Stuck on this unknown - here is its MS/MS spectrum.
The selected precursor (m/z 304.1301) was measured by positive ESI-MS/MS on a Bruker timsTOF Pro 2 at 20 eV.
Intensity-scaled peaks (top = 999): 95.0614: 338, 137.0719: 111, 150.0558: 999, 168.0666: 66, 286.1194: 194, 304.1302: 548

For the [M+H]+ case the neutral comes to 304.1301 - 1.0073 = 303.1228 Da.
Note: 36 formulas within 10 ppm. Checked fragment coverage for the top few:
C12H18FN3O5 -0.7 ppm, 100%
C13H22NO5P -2.4 ppm, 100%
C15H17N3O4 +3.0 ppm, 100%
C10H18ClN7O2 +5.8 ppm, 100%
Tie-break: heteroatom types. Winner C15H17N3O4 (+3.0 ppm, RDBE 9); runner-up C12H18FN3O5 needs more element kinds.
Can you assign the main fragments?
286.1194 C15H16N3O3+, loss of water (H2O)
168.0666 C8H10NO3+, loss of C7H8N2O
150.0558 C8H8NO2+, loss of C7H10N2O2
137.0719 C7H9N2O+, loss of C8H9NO3
95.0614 C5H7N2+, loss of C10H11NO4
Conclusion: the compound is O(C)c1cc(C(=O)O)ccc1NC(=O)CCc1cnn(C)c1, formula C15H17N3O4.
